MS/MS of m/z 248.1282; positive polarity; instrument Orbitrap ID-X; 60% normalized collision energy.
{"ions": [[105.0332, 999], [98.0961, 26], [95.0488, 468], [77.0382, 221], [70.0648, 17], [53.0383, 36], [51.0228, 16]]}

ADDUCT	[M+H]+
DIAGNOSTIC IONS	105.0332 = benzoyl; 77.0382 = phenyl
FORMULA	C14H17NO3
GROUPS	carboxylic acid; amide; benzene ring; piperidine
SMILES	CC1(C(=O)O)CCCN(C(=O)c2ccccc2)C1
